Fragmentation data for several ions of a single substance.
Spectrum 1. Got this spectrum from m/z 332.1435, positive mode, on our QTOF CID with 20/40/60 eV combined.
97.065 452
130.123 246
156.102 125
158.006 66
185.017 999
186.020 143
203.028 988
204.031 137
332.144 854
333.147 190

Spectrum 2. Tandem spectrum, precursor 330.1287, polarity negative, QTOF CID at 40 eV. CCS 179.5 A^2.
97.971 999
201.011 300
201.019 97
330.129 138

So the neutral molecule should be 331.1362 from 332.1435 as [M+H]+, 331.1360 from 330.1287 as [M-H]-.
1. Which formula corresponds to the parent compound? C17H21N3O2S
2. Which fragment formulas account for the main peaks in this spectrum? from the [M+H]+ precursor, 203.028 C10H7N2OS+, 185.017 C10H5N2S+, 156.102 C8H14NO2+, 130.123 C7H16NO+, 97.065 C6H9O+
3. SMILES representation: CN(CC1CCCOC1)C(=O)Nc1csnc1-c1ccccc1
